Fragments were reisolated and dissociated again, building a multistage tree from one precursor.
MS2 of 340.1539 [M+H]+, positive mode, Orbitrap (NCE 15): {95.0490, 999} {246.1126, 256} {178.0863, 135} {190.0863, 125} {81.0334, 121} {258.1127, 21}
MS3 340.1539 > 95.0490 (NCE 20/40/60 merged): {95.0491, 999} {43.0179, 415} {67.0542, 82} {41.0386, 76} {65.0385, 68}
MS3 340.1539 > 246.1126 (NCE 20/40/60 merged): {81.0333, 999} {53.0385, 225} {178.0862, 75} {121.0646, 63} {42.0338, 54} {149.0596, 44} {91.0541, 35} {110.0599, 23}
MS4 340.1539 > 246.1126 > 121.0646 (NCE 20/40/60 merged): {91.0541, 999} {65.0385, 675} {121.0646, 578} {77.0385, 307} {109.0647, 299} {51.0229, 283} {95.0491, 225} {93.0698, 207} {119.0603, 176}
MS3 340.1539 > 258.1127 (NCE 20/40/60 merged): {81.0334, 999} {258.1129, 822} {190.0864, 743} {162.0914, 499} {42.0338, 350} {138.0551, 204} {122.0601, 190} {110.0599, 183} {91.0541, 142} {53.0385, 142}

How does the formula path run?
C20H22NO4+ -(C14H15NO3)-> C6H7O+
C20H22NO4+ -(C6H6O)-> C14H16NO3+ -(C6H7NO2)-> C8H9O+
C20H22NO4+ -(C5H6O)-> C15H16NO3+
So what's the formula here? C20H21NO4
What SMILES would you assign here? c1(C)cccc(OCC(=O)N(Cc2ccco2)Cc2ccc(C)o2)c1
What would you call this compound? N-(furan-2-ylmethyl)-N-[(5-methylfuran-2-yl)methyl]-2-(3-methylphenoxy)acetamide
